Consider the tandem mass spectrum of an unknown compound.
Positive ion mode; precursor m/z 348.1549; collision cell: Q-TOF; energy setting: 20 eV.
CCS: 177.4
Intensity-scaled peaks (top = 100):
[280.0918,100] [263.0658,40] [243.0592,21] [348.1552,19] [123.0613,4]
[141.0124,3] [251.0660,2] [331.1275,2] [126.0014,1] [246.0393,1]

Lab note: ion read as [M+H]+, so M = 348.1549 - 1.0073 = 347.1476 Da.
Of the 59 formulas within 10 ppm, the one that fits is C18H22FN3OS (+2.5 ppm, RDBE 9).
Main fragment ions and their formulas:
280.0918 C13H15FN3OS+, loss of C5H8
263.0658 C13H12FN2OS+, loss of C5H11N
243.0592 C13H11N2OS+, loss of C5H12FN
123.0613 C8H8F+, loss of C10H15N3OS
Rough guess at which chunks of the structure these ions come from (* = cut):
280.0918 *N(CCc1ccc(F)cc1)C(=O)c1csc(CN)n1
263.0658 *Cc1nc(C(=O)N(*)CCc2ccc(F)cc2)cs1
123.0613 *CCc1ccc(F)cc1
We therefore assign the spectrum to NCc1nc(C(=O)N(CCc2ccc(F)cc2)C2CCCC2)cs1, a compound of formula C18H22FN3OS.
